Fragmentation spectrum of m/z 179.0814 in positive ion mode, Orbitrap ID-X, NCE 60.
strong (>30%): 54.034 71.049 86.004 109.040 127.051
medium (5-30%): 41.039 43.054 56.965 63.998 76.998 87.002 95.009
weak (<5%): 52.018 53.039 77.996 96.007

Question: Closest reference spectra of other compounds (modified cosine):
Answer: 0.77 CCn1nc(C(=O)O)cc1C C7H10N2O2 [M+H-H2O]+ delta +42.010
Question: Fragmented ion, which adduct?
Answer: [M+H-H2O]+
Question: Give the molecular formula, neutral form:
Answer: C9H12N2O3
Question: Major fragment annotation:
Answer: 127.051 C5H7N2O2+, 109.040 C5H5N2O+, 71.049 C4H7O+, 43.054 C3H7+, 41.039 C3H5+
Question: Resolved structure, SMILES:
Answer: Cn1nc(C(=O)O)cc1C1CCCO1
